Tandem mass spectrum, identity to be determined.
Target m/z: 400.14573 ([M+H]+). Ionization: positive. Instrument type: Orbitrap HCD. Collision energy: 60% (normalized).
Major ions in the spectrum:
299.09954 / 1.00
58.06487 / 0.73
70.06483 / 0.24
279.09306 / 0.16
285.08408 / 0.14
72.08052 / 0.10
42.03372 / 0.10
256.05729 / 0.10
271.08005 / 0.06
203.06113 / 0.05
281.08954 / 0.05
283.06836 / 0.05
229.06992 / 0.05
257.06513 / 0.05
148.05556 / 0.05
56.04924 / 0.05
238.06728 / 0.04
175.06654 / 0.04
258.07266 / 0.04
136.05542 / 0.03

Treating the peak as [M+H]+ leaves a neutral of 400.14573 - 1.0073 = 399.1385 Da.
5 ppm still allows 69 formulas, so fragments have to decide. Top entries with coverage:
C15H20F2N7O2P +0.1 ppm, 97%
C10H26N9O2PS2 -1.0 ppm, 97%
C21H19F2N3O3 -2.5 ppm, 100%
Parsimony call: C21H19F2N3O3 (-2.5 ppm, RDBE 13) beats C16H22FN5O4S, which covers the fragments equally but needs more heteroatom kinds.
Diagnostic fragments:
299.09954 C17H13F2N2O+, loss of C4H7NO2
285.08408 C16H11F2N2O+, loss of C5H9NO2
279.09306 C17H12FN2O+, loss of C4H8FNO2
72.08052 C4H10N+, loss of C17H10F2N2O3
70.06483 C4H8N+, loss of C17H12F2N2O3
58.06487 C3H8N+, loss of C18H12F2N2O3
42.03372 C2H4N+, loss of C19H16F2N2O3
Identified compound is Difloxacin; C21H19F2N3O3; CN1CCN(c2cc3c(cc2F)c(=O)c(C(=O)O)cn3-c2ccc(F)cc2)CC1
Class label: Organoheterocyclic compounds > Quinolines and derivatives > Phenylquinolines
